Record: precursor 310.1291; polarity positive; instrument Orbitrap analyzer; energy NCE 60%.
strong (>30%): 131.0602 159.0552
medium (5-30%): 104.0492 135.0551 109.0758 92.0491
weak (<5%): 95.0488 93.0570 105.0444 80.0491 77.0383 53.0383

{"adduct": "[M+H]+", "fragments": "159.0552 C9H7N2O+, 135.0551 C7H7N2O+, 131.0602 C8H7N2+, 109.0758 C6H9N2+, 92.0491 C6H6N+", "formula": "C16H15N5O2", "groups": "urea, pyridine, furan", "smiles": "O=C(NCc1cccnc1)NCc1nccnc1-c1ccco1"}
